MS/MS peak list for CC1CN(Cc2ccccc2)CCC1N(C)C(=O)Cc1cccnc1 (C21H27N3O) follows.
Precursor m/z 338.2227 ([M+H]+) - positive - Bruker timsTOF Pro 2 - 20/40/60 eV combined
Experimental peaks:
91.0547 (100), 120.0449 (5), 188.1439 (33), 210.0918 (3), 219.1860 (6), 338.2232 (86)
